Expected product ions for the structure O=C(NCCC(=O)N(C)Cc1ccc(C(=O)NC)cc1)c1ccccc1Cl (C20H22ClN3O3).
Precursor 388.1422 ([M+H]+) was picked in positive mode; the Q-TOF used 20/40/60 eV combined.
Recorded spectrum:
111.0000[11] C6H4Cl+
120.0813[41] C8H10N+
138.9951[100] C7H4ClO+
148.0763[40] C9H10NO+
168.0213[10] C8H7ClNO+
179.1185[40] C10H15N2O+
210.0322[49] C10H9ClNO2+
233.1286[10] C13H17N2O2+
357.0995[7] C19H18ClN2O3+
388.1419[15] C20H23ClN3O3+
Ion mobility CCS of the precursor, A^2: 180.8
